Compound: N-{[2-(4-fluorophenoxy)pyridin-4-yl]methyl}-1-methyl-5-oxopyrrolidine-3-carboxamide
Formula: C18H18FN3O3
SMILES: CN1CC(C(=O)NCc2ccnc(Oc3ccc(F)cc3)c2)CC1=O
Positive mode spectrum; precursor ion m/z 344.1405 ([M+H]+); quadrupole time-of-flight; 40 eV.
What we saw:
- tall, 30-100%: 219.0936 [C12H12FN2O+] 273.1040 [C15H14FN2O2+]
- medium, 5-30%: 98.0604 [C5H8NO+] 174.0722 [C11H9FN+] 190.0669 [C11H9FNO+] 202.0662 [C12H9FNO+] 203.0751 [C12H10FNO+] 301.0990 [C16H14FN2O3+]
- short, 0-5%: 70.0658 [C4H8N+] 107.0607 [C6H7N2+] 108.0685 [C6H8N2+] 217.0783 [C12H10FN2O+] 218.0859 [C12H11FN2O+] 313.0992 [C17H14FN2O3+] 344.1398 [C18H19FN3O3+]
Collision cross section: 175.9
